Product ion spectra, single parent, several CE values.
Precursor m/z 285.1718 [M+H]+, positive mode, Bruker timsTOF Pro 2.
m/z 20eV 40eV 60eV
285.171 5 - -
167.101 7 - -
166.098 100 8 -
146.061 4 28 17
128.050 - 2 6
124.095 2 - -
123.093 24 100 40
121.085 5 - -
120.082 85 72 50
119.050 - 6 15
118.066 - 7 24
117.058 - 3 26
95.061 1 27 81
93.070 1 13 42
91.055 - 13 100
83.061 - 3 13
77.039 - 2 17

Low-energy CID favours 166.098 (C8H12N3O+), whereas high-energy CID favours 91.055 (C7H7+).
Annotate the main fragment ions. 166.098 C8H12N3O+; 146.061 C9H8NO+; 123.093 C7H11N2+; 120.082 C8H10N+; 118.066 C8H8N+; 117.058 C8H7N+; 95.061 C5H7N2+; 93.070 C7H9+. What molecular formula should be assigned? C16H20N4O. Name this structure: N-[1-(5-methyl-1H-pyrazol-3-yl)propan-2-yl]-2,3-dihydro-1H-isoindole-2-carboxamide. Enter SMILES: Cc1cc(CC(C)NC(=O)N2Cc3ccccc3C2)n[nH]1.
